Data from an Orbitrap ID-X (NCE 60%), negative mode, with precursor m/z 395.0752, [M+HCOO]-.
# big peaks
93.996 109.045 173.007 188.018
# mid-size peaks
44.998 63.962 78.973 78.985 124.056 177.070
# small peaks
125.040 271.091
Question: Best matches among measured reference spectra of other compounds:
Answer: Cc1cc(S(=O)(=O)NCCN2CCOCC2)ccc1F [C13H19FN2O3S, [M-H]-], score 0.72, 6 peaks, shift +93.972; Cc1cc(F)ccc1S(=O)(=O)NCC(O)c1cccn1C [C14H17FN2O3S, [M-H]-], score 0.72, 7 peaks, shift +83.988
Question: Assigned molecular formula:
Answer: C13H19FN2O4S2
Question: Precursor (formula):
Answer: C14H20FN2O6S2-
Question: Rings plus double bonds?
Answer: 5
Question: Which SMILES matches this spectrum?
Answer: Cc1ccc(S(=O)(=O)N2CCCC(NS(C)(=O)=O)C2)cc1F
